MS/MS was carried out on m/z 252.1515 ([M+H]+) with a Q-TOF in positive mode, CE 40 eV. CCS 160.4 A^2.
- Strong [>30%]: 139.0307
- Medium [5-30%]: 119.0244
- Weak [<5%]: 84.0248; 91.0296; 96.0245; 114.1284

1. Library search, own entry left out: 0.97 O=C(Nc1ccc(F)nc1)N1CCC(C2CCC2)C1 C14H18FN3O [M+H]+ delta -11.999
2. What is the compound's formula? C13H18FN3O
3. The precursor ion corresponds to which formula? C13H19FN3O+
4. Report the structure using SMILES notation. CC1CCCCN(C(=O)Nc2ccc(F)nc2)C1
